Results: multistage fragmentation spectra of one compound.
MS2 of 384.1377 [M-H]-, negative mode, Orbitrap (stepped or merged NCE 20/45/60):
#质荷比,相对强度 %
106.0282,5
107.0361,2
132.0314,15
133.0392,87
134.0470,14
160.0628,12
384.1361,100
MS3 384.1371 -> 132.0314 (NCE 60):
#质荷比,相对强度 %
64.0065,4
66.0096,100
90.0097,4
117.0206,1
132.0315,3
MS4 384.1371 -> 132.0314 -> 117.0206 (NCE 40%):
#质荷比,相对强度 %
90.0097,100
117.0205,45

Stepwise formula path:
C21H15FN7- -(C16H13FN2)-> C5H2N5- -(HN)-> C5HN4-
- Identify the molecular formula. C21H16FN7
- Structure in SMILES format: CC(Nc1ncnc2nc[nH]c12)c1cc2ccc(F)cc2nc1-c1ccccn1
